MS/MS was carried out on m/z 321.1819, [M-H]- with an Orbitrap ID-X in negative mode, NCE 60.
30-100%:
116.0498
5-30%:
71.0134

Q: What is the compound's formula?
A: C17H26N2O4
Q: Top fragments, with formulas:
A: 71.0134 C3H3O2-
Q: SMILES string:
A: COCC(O)CN(CCO)CC(O)Cn1ccc2ccccc21
Q: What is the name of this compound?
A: 1-[(2-HYDROXY-3-METHOXYPROPYL)(2-HYDROXYETHYL)AMINO]-3-(1H-INDOL-1-YL)PROPAN-2-OL
